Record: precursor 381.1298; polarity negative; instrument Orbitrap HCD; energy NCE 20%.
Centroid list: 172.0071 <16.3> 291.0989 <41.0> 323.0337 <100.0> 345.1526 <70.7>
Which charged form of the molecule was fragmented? [M+Cl]-. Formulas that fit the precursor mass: C18H20F2N4O (-0.3 ppm), C13H26N6OS2 (-1.6 ppm), C14H27N4O2PS (+3.4 ppm), C15H26F4O2S (+4.1 ppm); 30 CHNOPSFCl formulas within 5 ppm. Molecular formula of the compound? C18H20F2N4O. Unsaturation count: 10. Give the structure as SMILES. O=C(NC(c1ccccc1)C(F)F)N1CCn2nc(C3CC3)cc2C1.
